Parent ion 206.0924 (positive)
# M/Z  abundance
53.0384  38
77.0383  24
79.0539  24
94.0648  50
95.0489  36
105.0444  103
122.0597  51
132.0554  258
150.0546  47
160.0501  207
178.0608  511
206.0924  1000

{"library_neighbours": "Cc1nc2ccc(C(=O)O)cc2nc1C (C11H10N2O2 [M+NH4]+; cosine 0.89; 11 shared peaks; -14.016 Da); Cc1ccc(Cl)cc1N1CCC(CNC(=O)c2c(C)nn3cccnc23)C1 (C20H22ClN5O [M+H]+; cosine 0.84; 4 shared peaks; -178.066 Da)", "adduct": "[M+H]+", "formula": "C10H11N3O2", "precursor_ion": "C10H12N3O2+", "rdbe": "7", "smiles": "c1(C)nc2c(cnn2CC)cc1C(=O)O", "instrument": "Orbitrap ID-X", "collision_energy": "merged NCE 20/45/60"}
